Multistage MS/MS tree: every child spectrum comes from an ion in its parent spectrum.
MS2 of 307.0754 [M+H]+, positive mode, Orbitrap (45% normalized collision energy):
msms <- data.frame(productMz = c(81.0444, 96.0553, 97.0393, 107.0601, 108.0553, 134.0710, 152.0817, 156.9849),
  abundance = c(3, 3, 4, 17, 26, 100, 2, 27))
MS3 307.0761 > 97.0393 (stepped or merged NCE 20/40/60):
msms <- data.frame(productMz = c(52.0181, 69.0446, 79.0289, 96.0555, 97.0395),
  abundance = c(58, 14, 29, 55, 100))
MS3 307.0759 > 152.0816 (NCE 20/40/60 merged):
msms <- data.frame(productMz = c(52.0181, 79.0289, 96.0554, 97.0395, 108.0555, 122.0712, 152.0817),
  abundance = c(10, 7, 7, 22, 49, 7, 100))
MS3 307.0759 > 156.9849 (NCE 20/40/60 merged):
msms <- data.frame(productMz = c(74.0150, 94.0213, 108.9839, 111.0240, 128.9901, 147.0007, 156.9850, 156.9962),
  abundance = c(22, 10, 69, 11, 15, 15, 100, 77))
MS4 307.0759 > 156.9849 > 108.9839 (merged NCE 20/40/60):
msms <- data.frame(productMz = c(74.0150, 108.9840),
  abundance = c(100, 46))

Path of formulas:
C14H13ClFN4O+ -(C10H8ClFN2)-> C4H5N2O+
C14H13ClFN4O+ -(C7H10N4)-> C7H3ClFO+ -(CHFO)-> C6H2Cl+
formula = C14H12ClFN4O
smiles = C1C(NC(=O)c2cc(F)cc(Cl)c2)CN1c1cnccn1
